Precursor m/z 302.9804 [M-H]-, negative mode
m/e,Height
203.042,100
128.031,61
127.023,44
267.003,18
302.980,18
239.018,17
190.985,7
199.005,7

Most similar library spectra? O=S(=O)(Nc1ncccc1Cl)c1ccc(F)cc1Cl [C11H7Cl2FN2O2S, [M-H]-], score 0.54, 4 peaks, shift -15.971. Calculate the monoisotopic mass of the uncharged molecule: 303.9885. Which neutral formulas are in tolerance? C11H7ClF2N2O2S (-2.7 ppm), C10H5FO10 (+3.3 ppm), C8H2F2N4O7 (-4.9 ppm); 37 CHNOPSFCl formulas within 5 ppm. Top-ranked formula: C11H7ClF2N2O2S. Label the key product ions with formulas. 267.003 C11H5F2N2O2S-; 128.031 C6H4F2N-; 127.023 C6H3F2N-. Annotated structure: O=S(=O)(Nc1ccc(F)c(F)c1)c1cccnc1Cl. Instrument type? Orbitrap ID-X. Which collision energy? 45% (normalized).
